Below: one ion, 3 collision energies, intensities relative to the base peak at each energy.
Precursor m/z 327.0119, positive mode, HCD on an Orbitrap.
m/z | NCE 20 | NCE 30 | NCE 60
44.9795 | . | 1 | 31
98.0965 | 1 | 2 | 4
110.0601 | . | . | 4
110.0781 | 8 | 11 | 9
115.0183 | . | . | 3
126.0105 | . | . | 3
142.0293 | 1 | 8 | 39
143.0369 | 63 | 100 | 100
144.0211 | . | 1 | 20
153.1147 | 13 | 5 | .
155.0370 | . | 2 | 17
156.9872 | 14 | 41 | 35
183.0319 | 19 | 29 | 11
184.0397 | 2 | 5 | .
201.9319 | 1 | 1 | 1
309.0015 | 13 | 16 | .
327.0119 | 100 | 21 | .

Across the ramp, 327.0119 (C14H13Cl2N2OS+) is the base peak at the low end and 143.0369 (C6H8ClN2+) at the high end.
adduct: [M+H]+
fragments: 309.0015 C14H11Cl2N2S+; 183.0319 C8H8ClN2O+; 156.9872 C7H6ClS+; 155.0370 C7H8ClN2+; 143.0369 C6H8ClN2+; 44.9795 CHS+
formula: C14H12Cl2N2OS
smiles: Cc1nc(NC(=O)CSc2ccc(Cl)cc2)ccc1Cl
